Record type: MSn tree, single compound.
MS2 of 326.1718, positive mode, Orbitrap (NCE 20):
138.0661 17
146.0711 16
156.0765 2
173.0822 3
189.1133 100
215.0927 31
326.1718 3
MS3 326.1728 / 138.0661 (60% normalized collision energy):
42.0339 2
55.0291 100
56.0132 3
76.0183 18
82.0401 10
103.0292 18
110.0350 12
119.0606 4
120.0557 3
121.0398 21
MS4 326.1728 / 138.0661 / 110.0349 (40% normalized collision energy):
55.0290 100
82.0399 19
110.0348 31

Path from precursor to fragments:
C16H20N7O+, minus C10H12N4 gives C6H8N3O+, minus C2H4 gives C4H4N3O+
Precursor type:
[M+H]+
Based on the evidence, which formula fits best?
C16H19N7O
Assigned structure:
CCn1cc(NC(=O)N2CCN(c3ccc(C#N)cn3)CC2)cn1
